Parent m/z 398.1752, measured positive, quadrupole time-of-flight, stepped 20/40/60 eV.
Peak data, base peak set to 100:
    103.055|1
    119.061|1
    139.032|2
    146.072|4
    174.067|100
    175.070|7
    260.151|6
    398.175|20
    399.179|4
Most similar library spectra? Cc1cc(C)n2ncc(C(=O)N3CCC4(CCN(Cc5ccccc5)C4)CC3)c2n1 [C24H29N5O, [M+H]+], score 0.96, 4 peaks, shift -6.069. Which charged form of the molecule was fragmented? [M+H]+. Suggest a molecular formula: C21H24ClN5O. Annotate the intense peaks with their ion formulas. 260.151 C13H18N5O+, 174.067 C9H8N3O+, 146.072 C8H8N3+. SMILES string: n12ncc(C(=O)N3CCN(C(C)c4ccccc4Cl)CC3)c1nc(C)cc2C. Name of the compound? 1-[1-(2-chlorophenyl)ethyl]-4-{5,7-dimethylpyrazolo[1,5-a]pyrimidine-3-carbonyl}piperazine.
